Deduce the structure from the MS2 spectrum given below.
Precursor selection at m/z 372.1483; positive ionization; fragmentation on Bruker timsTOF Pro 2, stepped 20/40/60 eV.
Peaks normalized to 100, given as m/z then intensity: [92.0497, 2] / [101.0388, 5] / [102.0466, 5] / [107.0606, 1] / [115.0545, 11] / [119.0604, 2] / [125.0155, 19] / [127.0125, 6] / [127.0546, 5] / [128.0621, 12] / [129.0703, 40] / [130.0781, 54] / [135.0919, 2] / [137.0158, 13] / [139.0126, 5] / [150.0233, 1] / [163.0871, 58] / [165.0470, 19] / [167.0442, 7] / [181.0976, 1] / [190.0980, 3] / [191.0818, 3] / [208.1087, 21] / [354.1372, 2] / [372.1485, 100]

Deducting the [M+H]+ adduct from the precursor gives 372.1483 - 1.0073 = 371.1410 Da.
Accurate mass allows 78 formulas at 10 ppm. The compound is C20H22ClN3O2 (+2.6 ppm, 11 rings plus double bonds).
Product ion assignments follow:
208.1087 C10H14N3O2+, loss of C10H9Cl
165.0470 C10H10Cl+, loss of C10H13N3O2
163.0871 C9H11N2O+, loss of C11H12ClNO
137.0158 C8H6Cl+, loss of C12H17N3O2
130.0781 C10H10+, loss of C10H13ClN3O2
129.0703 C10H9+, loss of C10H14ClN3O2
128.0621 C10H8+, loss of C10H15ClN3O2
125.0155 C7H6Cl+, loss of C13H17N3O2; chlorobenzyl
115.0545 C9H7+, loss of C11H16ClN3O2
Hence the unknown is O=C(NCC1(c2ccccc2Cl)CC1)c1cc(N2CCOCC2)ccn1, corresponding to C20H22ClN3O2.
